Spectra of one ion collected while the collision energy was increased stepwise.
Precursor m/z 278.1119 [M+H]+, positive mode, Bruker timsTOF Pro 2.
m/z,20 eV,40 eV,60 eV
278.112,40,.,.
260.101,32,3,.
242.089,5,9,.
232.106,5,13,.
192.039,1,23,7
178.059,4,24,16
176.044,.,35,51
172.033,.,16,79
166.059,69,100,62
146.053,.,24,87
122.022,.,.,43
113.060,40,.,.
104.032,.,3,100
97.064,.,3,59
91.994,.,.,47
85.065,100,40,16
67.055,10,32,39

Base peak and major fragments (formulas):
260.101 C11H13F3N3O+, 232.106 C10H13F3N3+, 192.039 C6H5F3N3O+, 178.059 C6H7F3N3+, 176.044 C6H5F3N3+, 166.059 C5H7F3N3+, 146.053 C5H6F2N3+, 113.060 C6H9O2+
Formula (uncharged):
C11H14F3N3O2
Please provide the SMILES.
Cn1nc(NC(=O)C2CCOCC2)cc1C(F)(F)F
